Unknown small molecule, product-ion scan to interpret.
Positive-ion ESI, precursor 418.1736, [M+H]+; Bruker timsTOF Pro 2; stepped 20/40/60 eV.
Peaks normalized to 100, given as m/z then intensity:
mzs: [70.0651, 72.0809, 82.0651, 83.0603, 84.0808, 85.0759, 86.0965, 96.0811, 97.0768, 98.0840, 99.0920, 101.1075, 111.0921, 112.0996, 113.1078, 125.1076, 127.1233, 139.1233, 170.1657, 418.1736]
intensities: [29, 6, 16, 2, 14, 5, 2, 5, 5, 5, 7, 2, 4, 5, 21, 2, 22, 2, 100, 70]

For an [M+H]+ ion, the uncharged species has mass 418.1736 - 1.0073 = 417.1663 Da.
Elemental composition C17H23ClF3N7 (+1.8 ppm, RDBE 8), picked from 132 formulas within 10 ppm.
Annotated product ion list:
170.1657 C9H20N3+, loss of C8H4ClF3N4
127.1233 C7H15N2+, loss of C10H9ClF3N5
Taken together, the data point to FC(F)(F)c1cc(Cl)ccc1-n1nnnc1CN1CCN(C)CCN(C)CC1 (C17H23ClF3N7).
